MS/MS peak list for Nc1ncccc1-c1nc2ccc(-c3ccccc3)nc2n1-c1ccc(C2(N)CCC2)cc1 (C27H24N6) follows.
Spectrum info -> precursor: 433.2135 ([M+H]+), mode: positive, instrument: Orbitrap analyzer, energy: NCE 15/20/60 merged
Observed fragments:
246.1024/5.2 [C16H12N3+] 269.1070/4.5
271.0978/7.3 [C17H11N4+] 282.1150/4.4
371.1291/7.6 [C25H15N4+] 388.1559/31.4 [C25H18N5+]
416.1869/100.0 [C27H22N5+] 433.2135/5.6 [C27H25N6+]
